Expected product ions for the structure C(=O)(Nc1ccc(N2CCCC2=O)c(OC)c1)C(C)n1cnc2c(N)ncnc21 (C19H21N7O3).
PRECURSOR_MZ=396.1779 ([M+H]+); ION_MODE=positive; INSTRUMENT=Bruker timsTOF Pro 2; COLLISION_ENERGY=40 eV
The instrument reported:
mz = [136.063,145.052,162.078,190.074,191.082,192.090,205.098,207.114,233.129,246.101,261.124,396.179];
intensity = [0.31,0.04,1.00,0.06,0.04,0.02,0.04,0.06,0.11,0.06,0.07,0.10];
assignment = ["C5H6N5+","C7H5N4+","C7H8N5+","C8H8N5O+","C10H11N2O2+","C8H10N5O+","C11H13N2O2+","C11H15N2O2+","C13H17N2O2+","","C14H17N2O3+","C19H22N7O3+"]
CCS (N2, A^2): 159.0
